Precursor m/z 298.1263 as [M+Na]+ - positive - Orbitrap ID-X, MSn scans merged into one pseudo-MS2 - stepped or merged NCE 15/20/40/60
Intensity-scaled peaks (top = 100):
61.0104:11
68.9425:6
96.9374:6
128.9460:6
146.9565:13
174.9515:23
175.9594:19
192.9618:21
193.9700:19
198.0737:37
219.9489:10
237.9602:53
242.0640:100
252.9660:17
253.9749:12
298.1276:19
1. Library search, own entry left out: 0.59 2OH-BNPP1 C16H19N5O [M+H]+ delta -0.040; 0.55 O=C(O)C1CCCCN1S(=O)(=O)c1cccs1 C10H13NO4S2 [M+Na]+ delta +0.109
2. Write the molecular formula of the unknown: C12H21NO6
3. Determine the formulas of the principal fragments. 242.0640 C8H13NNaO6+, 198.0737 C7H13NNaO4+
4. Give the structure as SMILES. C(=O)(OC(C)(C)C)N1CC(CO)OC(C(=O)OC)C1
